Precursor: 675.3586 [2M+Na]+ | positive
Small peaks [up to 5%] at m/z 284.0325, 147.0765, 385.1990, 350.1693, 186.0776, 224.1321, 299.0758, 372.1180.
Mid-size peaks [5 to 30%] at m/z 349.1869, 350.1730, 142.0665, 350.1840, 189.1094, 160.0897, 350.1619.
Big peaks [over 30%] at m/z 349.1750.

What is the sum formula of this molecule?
C17H22N6O
Number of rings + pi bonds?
10
Can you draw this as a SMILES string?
CN(C)c1ccncc1C(=O)NCC1CCCN1c1cccnn1
Chemical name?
4-(dimethylamino)-N-{[1-(pyridazin-3-yl)pyrrolidin-2-yl]methyl}pyridine-3-carboxamide
Instrument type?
Bruker timsTOF Pro 2
Energy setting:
60 eV
CCS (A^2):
252.2
